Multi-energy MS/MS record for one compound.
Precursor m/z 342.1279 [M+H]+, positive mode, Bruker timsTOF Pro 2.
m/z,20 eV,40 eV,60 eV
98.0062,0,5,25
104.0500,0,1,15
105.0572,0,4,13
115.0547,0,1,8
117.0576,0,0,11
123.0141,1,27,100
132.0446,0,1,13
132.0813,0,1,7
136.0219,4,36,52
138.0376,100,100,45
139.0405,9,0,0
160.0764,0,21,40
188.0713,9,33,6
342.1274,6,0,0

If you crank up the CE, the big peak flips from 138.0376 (C7H8NS+) to 123.0141 (C6H5NS+).
{"formula": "C18H19N3O2S", "smiles": "O=C(NC(c1nccs1)C1CC1)c1cccc(N2CCCC2=O)c1"}
